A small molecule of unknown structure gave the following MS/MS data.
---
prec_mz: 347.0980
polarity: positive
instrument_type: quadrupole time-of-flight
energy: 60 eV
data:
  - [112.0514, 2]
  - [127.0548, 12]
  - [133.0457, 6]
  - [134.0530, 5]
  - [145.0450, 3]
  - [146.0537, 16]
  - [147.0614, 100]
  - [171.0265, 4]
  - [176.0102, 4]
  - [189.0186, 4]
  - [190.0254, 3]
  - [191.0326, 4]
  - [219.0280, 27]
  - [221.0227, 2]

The [M+H]+ assignment implies a neutral mass of 347.0980 - 1.0073 = 346.0907 Da.
104 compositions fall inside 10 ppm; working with C16H15FN4O2S (+2.2 ppm; RDBE 11).
Annotated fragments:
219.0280 C12H8FOS+, loss of C4H8N4O
191.0326 C11H8FS+, loss of C5H8N4O2
190.0254 C11H7FS+, loss of C5H9N4O2
189.0186 C11H6FS+, loss of C5H10N4O2
171.0265 C11H7S+, loss of C5H9FN4O2
Annotated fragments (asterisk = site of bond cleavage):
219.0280 *C(=O)c1cc(-c2ccc(F)cc2)c(C)s1
191.0326 *c1cc(-c2ccc(F)cc2)c(C)s1
190.0254 *c1cc(-c2ccc(F)cc2)c(C)s1
189.0186 *c1cc(-c2ccc(F)cc2)c(C)s1
Output: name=4-(4-fluorophenyl)-5-methyl-N-[2-(5-oxo-4,5-dihydro-1H-1,2,4-triazol-3-yl)ethyl]thiophene-2-carboxamide; formula=C16H15FN4O2S; smiles=Cc1sc(C(=O)NCCc2n[nH]c(=O)[nH]2)cc1-c1ccc(F)cc1
